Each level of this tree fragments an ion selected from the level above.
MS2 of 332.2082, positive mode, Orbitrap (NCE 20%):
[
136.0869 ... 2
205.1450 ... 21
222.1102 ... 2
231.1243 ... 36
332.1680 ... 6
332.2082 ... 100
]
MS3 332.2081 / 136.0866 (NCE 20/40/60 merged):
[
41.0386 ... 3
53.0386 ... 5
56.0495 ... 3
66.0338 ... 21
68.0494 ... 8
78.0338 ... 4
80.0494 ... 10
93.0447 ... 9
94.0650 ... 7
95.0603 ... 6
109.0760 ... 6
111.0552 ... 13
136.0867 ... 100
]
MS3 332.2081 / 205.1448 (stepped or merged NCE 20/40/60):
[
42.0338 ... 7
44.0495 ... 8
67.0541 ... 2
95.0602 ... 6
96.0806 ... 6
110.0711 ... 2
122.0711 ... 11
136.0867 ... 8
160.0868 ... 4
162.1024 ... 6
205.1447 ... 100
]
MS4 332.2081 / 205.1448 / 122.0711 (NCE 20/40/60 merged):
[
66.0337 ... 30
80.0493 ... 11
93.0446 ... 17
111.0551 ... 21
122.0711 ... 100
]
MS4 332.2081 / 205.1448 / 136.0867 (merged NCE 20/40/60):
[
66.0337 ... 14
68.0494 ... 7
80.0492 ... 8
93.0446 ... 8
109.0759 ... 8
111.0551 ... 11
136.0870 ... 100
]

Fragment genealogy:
C17H26N5O2+, minus C10H16N2O2 gives C7H10N3+
C17H26N5O2+, minus C6H9NO2 gives C11H17N4+, minus C5H9N gives C6H8N3+
C17H26N5O2+, minus C6H9NO2 gives C11H17N4+, minus C4H7N gives C7H10N3+
1. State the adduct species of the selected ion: [M+H]+
2. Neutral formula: C17H25N5O2
3. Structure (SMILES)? n1c(C)ccnc1N1CC2CN(C(=O)NC3CCOCC3)CC2C1
